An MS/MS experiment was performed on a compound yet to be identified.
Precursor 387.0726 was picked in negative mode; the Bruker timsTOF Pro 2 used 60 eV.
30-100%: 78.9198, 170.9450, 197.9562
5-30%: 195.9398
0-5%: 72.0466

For [M-H]- the neutral molecule weighs 387.0726 + 1.0073 = 388.0799.
The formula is C19H21BrN2O2 (+3.2 ppm, RDBE 10).
Peak-by-peak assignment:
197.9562 C7H5BrNO-, loss of C12H15NO
195.9398 C7H3BrNO-, loss of C12H17NO
170.9450 C6H4BrO-, loss of C13H16N2O
78.9198 Br-, loss of C19H20N2O2; bromide
Product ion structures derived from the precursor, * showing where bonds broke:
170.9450 *Oc1ccc(Br)cc1*
So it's CC(C(=O)NC1CCOc2ccc(Br)cc21)C(N)c1ccccc1, which fits C19H21BrN2O2.
